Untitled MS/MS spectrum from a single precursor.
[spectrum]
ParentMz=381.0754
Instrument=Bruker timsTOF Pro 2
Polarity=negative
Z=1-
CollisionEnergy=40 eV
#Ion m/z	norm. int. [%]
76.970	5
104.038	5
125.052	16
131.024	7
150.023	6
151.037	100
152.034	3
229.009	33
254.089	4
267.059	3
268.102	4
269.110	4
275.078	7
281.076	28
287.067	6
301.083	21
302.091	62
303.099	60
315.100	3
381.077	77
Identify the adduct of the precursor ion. [M-H]-. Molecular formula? C17H19FN2O3S2. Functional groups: amide; aniline nitrogen; sulfonamide; benzene ring; thiophene; aryl fluoride. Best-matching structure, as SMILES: s1c(C(=O)Nc2ccc(F)c(NS(C)(=O)=O)c2)cc2c1CCC(C)C2.
